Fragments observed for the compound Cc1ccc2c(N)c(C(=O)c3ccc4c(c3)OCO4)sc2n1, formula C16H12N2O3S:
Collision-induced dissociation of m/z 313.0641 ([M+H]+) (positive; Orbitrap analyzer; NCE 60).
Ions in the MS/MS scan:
mz,intensity,formula
65.0385,5,C5H5+
119.0128,2,C7H3O2+
119.0603,14,
121.0284,11,C7H5O2+
136.0215,4,
138.0372,10,
139.0389,3,
149.0233,49,C8H5O3+
161.0169,3,C8H5N2S+
163.0324,100,C8H7N2S+
164.0403,10,C8H8N2S+
165.0481,14,C8H9N2S+
191.0273,45,C9H7N2OS+
227.0638,4,
254.0509,2,C14H10N2OS+
255.0587,6,C14H11N2OS+
283.0539,5,C15H11N2O2S+
285.0695,4,C15H13N2O2S+
313.0643,23,C16H13N2O3S+
